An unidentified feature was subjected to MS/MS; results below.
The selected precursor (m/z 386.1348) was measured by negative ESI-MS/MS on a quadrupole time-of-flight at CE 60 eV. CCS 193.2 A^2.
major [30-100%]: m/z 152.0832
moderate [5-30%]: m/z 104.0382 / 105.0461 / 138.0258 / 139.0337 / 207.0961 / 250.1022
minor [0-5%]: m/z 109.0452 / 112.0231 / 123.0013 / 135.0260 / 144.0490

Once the [M-H]- adduct is accounted for, M = 386.1348 + 1.0073 = 387.1421 Da.
Taking C20H22FN3O2S from the 109 candidates at 10 ppm (+1.0 ppm error, RDBE 11).
Fragment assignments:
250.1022 C12H16N3OS-, loss of C8H5FO
207.0961 C11H15N2S-, loss of C9H6FNO2
139.0337 C6H7N2S-, loss of C14H14FNO2
138.0258 C6H6N2S-, loss of C14H15FNO2
135.0260 C8H4FO-, loss of C12H17N3OS
105.0461 C6H5N2-, loss of C14H16FNO2S
Fragmentation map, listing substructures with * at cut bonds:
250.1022 *N1CCCC(C(=O)Nc2nc(C3CC3)cs2)C1
139.0337 *Nc1nc(C2CC2)cs1
138.0258 *Nc1nc(C2CC2)cs1
135.0260 *C(=O)Cc1ccc(F)cc1
Matched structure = N-(4-cyclopropyl-1,3-thiazol-2-yl)-1-[2-(4-fluorophenyl)acetyl]piperidine-3-carboxamide, C20H22FN3O2S, O=C(Nc1nc(C2CC2)cs1)C1CCCN(C(=O)Cc2ccc(F)cc2)C1
